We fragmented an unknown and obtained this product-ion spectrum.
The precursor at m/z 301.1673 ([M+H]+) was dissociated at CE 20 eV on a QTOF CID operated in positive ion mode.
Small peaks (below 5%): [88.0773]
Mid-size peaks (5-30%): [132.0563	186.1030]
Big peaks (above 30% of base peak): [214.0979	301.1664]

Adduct [M+H]+ -> M = 301.1673 - 1.0073 = 300.1600 Da
Of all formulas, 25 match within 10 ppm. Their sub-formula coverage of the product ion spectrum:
C14H25N2O3P -0.9 ppm, 100%
C15H25ClN2O2 -1.4 ppm, 100%
C16H20N4O2 +4.7 ppm, 100%
C9H17FN10O +9.8 ppm, 100%
Tied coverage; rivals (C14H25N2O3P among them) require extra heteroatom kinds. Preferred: C16H20N4O2, +4.7 ppm, RDBE 9.
Fragment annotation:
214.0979 C12H12N3O+, loss of morpholine (C4H9NO)
186.1030 C11H12N3+, loss of C5H9NO2
132.0563 C7H6N3+, loss of C9H15NO2
Likely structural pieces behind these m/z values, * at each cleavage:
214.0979 *C(=O)C1CCN(c2ncccc2C#N)CC1
186.1030 *C1CCN(c2ncccc2C#N)CC1
Best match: 2-[4-(morpholine-4-carbonyl)piperidin-1-yl]pyridine-3-carbonitrile (C16H20N4O2), SMILES O=C(C1CCN(c2ncccc2C#N)CC1)N1CCOCC1
